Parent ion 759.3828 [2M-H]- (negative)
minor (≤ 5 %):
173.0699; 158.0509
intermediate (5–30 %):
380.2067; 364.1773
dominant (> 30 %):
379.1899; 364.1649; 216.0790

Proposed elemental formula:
C20H24N6O2
Fragment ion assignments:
379.1899 C20H23N6O2-, 364.1773 C20H22N5O2-, 216.0790 C11H10N3O2-
Rings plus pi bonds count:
12
Compound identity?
3-(4-ethyl-4H-1,2,4-triazol-3-yl)-1-[3-(4-methoxyphenyl)-1H-pyrazole-5-carbonyl]piperidine
Structure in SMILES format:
CCn1cnnc1C1CCCN(C(=O)c2cc(-c3ccc(OC)cc3)n[nH]2)C1
Instrument:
Bruker timsTOF Pro 2
Collision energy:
60 eV
CCS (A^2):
273.0
